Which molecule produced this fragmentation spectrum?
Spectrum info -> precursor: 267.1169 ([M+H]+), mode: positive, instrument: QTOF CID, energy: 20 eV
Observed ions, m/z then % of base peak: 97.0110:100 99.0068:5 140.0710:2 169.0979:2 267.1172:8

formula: C13H18N2O2S
smiles: CN1CCC(C(=O)N(C)Cc2ccsc2)CC1=O
